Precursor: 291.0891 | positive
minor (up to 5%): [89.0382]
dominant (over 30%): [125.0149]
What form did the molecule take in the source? [M+H]+. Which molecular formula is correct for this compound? C15H15ClN2O2. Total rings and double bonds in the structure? 9. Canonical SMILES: Cc1nn(Cc2ccccc2Cl)c(C)c1C=CC(=O)O. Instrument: Orbitrap ID-X. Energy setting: NCE 60.
